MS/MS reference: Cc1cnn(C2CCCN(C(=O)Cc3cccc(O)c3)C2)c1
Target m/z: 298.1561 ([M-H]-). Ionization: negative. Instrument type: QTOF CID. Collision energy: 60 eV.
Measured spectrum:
       m/e     height
  216.1030          6
  145.0650          4
  133.0289         28
  119.0486          8
  118.0290          3
  106.0427         90
  105.0334          2
   81.0467        100
   77.0391          6
CCS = 169.8
